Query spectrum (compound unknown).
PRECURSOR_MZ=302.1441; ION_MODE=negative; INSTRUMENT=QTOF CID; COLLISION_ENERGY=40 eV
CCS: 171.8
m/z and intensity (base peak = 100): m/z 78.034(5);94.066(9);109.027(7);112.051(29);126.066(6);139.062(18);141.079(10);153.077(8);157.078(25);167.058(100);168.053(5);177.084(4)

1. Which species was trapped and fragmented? [M-H]-
2. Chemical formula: C12H19F2N5O2
3. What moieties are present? methoxy; urea; piperidine
4. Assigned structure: C(OC)c1nnc(CNC(=O)N2CCC(F)(F)C(C)C2)[nH]1
